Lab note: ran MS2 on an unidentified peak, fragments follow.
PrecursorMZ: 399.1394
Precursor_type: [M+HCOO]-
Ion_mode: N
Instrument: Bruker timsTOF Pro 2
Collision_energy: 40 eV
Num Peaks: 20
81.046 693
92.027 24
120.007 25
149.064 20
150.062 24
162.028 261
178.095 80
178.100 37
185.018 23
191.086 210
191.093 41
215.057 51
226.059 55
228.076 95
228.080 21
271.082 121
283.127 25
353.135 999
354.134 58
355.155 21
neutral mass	354.1416
formula	C15H17F3N6O
rdbe	9
smiles	Cn1cc(C(=O)NC2CCN(c3nccc(C(F)(F)F)n3)CC2)cn1
